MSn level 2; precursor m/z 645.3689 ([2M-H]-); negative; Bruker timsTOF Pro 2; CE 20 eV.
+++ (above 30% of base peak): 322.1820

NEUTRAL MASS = 323.1885
FORMULA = C21H25NO2
RDBE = 10
